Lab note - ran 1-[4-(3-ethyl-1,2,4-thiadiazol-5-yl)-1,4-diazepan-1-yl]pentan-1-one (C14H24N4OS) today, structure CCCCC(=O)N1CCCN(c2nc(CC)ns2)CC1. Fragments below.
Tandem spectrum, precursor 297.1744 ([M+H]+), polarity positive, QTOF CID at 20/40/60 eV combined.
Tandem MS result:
tall, > 30 %: 213.118 [C9H17N4S+] 297.175 [C14H25N4OS+]
medium, 5–30 %: 115.034 [C4H7N2S+] 156.060 [C6H10N3S+] 170.076 [C7H12N3S+]
short, ≤ 5 %: 88.022 99.093 [C5H11N2+] 113.018 [C4H5N2S+] 141.049 [C6H9N2S+] 142.045 [C5H8N3S+]
CCS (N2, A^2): 164.4
